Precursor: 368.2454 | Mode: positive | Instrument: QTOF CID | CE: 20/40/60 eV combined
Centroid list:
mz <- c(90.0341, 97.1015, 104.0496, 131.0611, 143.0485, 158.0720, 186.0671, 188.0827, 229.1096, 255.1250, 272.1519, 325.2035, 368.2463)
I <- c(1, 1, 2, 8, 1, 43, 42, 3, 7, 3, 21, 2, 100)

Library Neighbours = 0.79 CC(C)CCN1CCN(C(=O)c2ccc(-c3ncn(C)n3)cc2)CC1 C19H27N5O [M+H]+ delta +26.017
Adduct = [M+H]+
Formula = C21H29N5O
Smiles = CC1CCC(N2CCN(C(=O)c3cncc(-c4cnn(C)c4)c3)CC2)CC1
Name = 1-[5-(1-methyl-1H-pyrazol-4-yl)pyridine-3-carbonyl]-4-(4-methylcyclohexyl)piperazine
